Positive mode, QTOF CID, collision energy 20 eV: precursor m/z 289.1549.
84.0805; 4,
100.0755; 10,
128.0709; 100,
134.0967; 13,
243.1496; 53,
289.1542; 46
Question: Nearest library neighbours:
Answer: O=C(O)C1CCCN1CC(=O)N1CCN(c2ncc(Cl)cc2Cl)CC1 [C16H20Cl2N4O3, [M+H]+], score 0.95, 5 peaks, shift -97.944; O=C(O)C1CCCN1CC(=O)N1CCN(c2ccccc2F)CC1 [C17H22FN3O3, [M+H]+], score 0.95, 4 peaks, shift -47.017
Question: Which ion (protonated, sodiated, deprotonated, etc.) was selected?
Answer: [M+H]+
Question: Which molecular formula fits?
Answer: C16H20N2O3
Question: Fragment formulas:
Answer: 243.1496 C15H19N2O+, 134.0967 C9H12N+, 128.0709 C6H10NO2+, 100.0755 C5H10NO+, 84.0805 C5H10N+
Question: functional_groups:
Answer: carboxylic acid; amide; tertiary amine; benzene ring; pyrrolidine
Question: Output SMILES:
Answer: O=C(O)C1CCCN1CC(=O)N1CCc2ccccc2C1
